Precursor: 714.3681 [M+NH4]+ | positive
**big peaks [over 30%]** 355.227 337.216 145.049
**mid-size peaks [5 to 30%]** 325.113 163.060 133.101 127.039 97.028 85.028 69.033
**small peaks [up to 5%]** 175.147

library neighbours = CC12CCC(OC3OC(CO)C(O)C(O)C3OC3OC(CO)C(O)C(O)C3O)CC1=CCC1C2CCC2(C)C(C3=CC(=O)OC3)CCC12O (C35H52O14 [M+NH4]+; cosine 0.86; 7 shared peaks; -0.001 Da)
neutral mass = 696.3357
formula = C35H52O14
groups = lactone, alcohol, glycoside, steroid-type tetracycle
smiles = CC12CCC(OC3OC(CO)C(O)C(OC4OC(CO)C(O)C(O)C4O)C3O)CC1=CCC1C2CCC2(C)C(=C3COC(=O)C3)CCC12O
instrument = Orbitrap ID-X
collision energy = stepped or merged NCE 15/20/60
